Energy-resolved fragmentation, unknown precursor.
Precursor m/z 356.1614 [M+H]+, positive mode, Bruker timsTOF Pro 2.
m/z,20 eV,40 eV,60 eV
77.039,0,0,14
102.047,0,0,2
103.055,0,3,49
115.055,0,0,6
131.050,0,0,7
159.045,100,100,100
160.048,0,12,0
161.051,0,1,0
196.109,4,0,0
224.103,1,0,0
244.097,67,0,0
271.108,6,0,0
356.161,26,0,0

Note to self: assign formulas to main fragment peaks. 244.097 C14H14NO3+, 159.045 C10H7O2+, 103.055 C8H7+, 77.039 C6H5+
Identify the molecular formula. C19H21N3O4
What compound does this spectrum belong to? 4-(3-methyl-1-benzofuran-2-carbonyl)-3-[5-(propan-2-yl)-1,3,4-oxadiazol-2-yl]morpholine
Structure, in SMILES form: C1OCCN(C(=O)c2oc3ccccc3c2C)C1c1nnc(C(C)C)o1
